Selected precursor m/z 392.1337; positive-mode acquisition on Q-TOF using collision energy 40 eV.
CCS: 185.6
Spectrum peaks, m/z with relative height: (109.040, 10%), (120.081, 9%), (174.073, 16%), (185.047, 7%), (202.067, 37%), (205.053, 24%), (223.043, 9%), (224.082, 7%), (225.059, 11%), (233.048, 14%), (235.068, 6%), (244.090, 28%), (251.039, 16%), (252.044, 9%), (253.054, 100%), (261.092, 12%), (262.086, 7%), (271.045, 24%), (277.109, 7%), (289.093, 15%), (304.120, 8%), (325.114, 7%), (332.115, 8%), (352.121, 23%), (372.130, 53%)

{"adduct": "[M+H]+", "formula": "C18H16F3N5O2", "groups": "amide, methoxy, benzene ring, pyrazole, trifluoromethyl", "smiles": "COc1ccc(-n2ncc(C(=O)N(C)c3cccc(C)c3)c2C(F)(F)F)nn1"}
